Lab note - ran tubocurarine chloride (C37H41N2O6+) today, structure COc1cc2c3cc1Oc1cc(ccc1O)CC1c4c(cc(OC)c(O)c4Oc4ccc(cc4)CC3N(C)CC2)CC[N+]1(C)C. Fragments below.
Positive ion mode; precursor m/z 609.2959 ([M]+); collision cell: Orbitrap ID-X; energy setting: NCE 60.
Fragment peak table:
58.065:100
146.096:5
174.091:45
175.100:5
176.107:13
192.102:7
266.119:14
284.130:6
296.129:5
297.137:13
310.145:8
386.177:5
